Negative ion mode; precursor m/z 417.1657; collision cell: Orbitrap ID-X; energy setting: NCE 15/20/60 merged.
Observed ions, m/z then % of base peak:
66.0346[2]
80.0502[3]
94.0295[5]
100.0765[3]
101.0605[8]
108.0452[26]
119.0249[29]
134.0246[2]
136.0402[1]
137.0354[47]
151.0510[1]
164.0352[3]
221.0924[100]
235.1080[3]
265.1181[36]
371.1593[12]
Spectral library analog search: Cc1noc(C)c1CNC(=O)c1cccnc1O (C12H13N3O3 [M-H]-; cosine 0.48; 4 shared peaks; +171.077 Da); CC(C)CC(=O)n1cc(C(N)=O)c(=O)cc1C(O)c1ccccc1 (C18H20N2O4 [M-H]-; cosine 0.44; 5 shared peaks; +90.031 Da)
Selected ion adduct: [M+HCOO]-
Which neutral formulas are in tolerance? C20H24N2O5 (-2.8 ppm), C11H26FN6O5P (-3.1 ppm), C13H29N2O8P (+3.6 ppm), C17H34Cl2O2S (+4.9 ppm), C12H25FN4O8 (+5.0 ppm); 39 CHNOPSFCl formulas within 5 ppm
Predicted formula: C20H24N2O5
Neutral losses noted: CH2O2 (formic acid from the adduct) to 371.1593
Class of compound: Pyridinecarboxylic acids and derivatives
Output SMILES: CC(C)CC(=O)NCCn1cc(C(=O)O)c(=O)cc1C(O)c1ccccc1
Common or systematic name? 3-Pyridinecarboxylic acid, 1,4-dihydro-6-(hydroxyphenylmethyl)-1-[2-[(3-methyl-1-oxobutyl)amino]ethyl]-4-oxo-
